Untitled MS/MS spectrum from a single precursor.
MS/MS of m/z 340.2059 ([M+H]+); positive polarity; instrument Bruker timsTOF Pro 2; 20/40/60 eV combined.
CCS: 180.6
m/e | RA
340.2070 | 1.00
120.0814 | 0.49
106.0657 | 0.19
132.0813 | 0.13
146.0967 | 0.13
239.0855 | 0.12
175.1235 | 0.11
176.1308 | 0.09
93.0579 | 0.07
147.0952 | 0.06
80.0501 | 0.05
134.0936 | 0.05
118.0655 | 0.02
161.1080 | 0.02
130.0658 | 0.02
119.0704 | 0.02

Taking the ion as [M+H]+, the neutral mass is 340.2059 - 1.0073 = 339.1986 Da.
How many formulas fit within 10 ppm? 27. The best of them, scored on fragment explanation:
C15H23F2N7 +1.0 ppm, 92%
C17H29N3O2S +1.7 ppm, 100%
C18H30NO3P +6.8 ppm, 100%
Fragment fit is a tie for C17H29N3O2S and C18H30NO3P. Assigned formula C17H29N3O2S (+1.7 ppm, RDBE 5).
Going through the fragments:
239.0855 C11H15N2O2S+, loss of C6H15N
176.1308 C11H16N2+, loss of C6H14NO2S
175.1235 C11H15N2+, loss of C6H15NO2S
146.0967 C10H12N+, loss of C7H18N2O2S
132.0813 C9H10N+, loss of C8H20N2O2S
120.0814 C8H10N+, loss of C9H20N2O2S
106.0657 C7H8N+, loss of C10H22N2O2S
Pretty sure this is CCCN(CCC)S(=O)(=O)N1CCCC(c2ccncc2)CC1 - formula checks out as C17H29N3O2S.
